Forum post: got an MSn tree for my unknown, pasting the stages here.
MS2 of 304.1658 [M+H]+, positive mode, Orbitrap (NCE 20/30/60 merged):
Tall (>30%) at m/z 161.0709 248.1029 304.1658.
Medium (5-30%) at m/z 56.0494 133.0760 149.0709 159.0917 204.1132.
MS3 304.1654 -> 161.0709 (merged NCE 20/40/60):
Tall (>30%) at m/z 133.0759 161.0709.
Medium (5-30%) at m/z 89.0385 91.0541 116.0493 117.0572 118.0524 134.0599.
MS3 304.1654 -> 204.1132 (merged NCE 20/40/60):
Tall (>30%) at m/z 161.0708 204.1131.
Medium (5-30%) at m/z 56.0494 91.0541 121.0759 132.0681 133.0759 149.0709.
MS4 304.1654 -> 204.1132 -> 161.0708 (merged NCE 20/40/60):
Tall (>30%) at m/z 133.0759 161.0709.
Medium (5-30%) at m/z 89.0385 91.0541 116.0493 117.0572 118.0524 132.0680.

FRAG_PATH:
C16H22N3O3+ -(C7H13NO2)-> C9H9N2O+
C16H22N3O3+ -(C5H8O2)-> C11H14N3O+ -(C2H5N)-> C9H9N2O+
Formula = C16H21N3O3
Smiles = CC(C)(C)OC(=O)N1CCC2(CC1)C(=O)Nc1ncccc12
